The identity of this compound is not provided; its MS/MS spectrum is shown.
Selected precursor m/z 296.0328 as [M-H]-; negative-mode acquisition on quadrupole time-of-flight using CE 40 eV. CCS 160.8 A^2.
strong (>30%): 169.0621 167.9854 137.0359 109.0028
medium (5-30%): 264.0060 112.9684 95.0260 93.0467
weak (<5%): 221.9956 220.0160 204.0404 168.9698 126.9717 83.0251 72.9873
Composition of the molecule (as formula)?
C9H10F3N3O3S
Any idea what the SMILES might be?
COC(=O)CCCC(=O)Nc1nnc(C(F)(F)F)s1
Best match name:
methyl 4-{[5-(trifluoromethyl)-1,3,4-thiadiazol-2-yl]carbamoyl}butanoate
